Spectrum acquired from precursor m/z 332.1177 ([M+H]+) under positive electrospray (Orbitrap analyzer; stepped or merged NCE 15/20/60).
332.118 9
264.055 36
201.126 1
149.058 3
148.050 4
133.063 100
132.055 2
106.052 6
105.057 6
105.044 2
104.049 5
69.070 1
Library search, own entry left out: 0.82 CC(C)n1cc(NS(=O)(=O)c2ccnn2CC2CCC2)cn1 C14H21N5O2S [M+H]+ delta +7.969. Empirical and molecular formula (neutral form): C15H17N5O2S. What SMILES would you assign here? O=S(=O)(Nc1cccc2cn[nH]c12)c1ccnn1CC1CCC1.
